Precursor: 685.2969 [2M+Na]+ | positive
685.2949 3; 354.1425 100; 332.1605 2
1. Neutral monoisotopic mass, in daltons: 331.1532
2. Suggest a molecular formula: C17H21N3O4
3. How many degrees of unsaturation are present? 9
4. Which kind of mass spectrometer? Bruker timsTOF Pro 2
5. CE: 20 eV
6. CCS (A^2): 251.0
